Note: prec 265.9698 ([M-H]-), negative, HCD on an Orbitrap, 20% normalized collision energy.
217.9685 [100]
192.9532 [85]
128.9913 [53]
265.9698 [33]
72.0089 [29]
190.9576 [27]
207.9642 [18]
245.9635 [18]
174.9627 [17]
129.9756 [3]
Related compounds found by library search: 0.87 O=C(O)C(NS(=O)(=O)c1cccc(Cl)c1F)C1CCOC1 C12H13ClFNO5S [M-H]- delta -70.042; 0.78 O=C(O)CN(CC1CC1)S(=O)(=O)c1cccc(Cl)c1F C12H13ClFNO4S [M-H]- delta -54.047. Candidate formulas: C6HClF3N5O2 (0.0 ppm), C8H7ClFNO4S (+0.9 ppm), C5H8ClF2NO5S (-3.4 ppm), C6H6FN3O4S2 (-4.9 ppm); 18 CHNOPSFCl formulas within 5 ppm. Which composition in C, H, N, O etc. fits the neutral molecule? C8H7ClFNO4S. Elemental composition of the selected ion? C8H6ClFNO4S-. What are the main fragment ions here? 245.9635 C8H5ClNO4S-, 217.9685 C7H5ClNO3S-, 207.9642 C6H4ClFNO2S-, 192.9532 C6H3ClFO2S-, 174.9627 C6H4ClO2S-, 128.9913 C6H3ClF-, 72.0089 C2H2NO2-. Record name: 2-[(5-Chloro-2-fluorophenyl)sulfonylamino]acetic acid. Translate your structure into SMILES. O=C(O)CNS(=O)(=O)c1cc(Cl)ccc1F.
